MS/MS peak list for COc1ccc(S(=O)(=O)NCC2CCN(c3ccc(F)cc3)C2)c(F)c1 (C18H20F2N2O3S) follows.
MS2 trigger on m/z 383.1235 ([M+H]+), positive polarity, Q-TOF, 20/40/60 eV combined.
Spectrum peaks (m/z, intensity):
383.125[100.0][C18H21F2N2O3S+] 177.095[54.3] 176.088[42.5] 162.072[18.2] 141.035[13.9] 122.041[13.8] 123.048[10.4] 124.056[9.2][C7H7FN+] 189.002[8.1][C7H6FO3S+] 148.056[6.6] 95.029[6.1][C6H4F+] 164.087[5.4][C10H11FN+]
